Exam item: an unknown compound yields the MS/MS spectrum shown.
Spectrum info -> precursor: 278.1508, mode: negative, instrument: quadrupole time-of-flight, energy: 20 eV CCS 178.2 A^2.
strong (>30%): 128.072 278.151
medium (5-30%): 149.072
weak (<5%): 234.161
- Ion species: [M-H]-
- Top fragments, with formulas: 234.161 C13H20N3O-, 149.072 C8H9N2O-, 128.072 C6H10NO2-
- m/z 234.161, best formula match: C13H20N3O-
- Neutral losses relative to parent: CO2 (carbon dioxide) to 234.161
- Formula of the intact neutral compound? C14H21N3O3
- IHD? 6
- Which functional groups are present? carboxylic acid, amide, piperidine, pyrazole
- Report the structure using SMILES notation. Cc1nn(C)cc1CCC(=O)N1CCCCC1C(=O)O
